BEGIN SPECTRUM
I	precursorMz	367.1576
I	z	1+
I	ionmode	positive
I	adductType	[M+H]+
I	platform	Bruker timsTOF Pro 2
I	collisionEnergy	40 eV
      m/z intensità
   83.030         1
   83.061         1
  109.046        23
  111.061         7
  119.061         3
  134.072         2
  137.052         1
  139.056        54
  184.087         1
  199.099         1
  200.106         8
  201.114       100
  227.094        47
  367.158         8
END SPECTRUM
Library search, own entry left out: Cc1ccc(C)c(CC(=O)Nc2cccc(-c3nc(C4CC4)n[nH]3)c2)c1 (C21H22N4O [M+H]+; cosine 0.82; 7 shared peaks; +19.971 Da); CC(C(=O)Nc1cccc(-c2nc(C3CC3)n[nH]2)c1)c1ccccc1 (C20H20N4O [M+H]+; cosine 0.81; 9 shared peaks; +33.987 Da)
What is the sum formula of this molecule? C20H19FN4O2
Annotate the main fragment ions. 139.056 C8H8FO+, 111.061 C7H8F+, 109.046 C7H6F+
Which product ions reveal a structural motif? 109.046 = fluorobenzyl
Structure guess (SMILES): COc1ccc(F)cc1CC(=O)Nc1cccc(-c2nc(C3CC3)n[nH]2)c1
